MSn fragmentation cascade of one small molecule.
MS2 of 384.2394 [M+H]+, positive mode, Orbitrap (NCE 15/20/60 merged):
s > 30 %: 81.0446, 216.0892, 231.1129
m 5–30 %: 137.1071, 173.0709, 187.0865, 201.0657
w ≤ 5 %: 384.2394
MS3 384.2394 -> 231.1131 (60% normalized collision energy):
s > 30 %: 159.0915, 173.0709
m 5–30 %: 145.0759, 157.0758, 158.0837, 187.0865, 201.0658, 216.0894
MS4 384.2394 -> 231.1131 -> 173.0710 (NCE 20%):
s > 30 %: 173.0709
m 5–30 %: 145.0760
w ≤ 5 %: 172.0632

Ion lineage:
C21H30N5O2+ -(C8H15N3)-> C13H15N2O2+ -(C3H6O)-> C10H9N2O+
Question: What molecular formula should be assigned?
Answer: C21H29N5O2
Question: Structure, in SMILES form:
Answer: COc1cc(OC)cc(C(NCc2cnn(C(C)(C)C)c2)c2nccn2C)c1
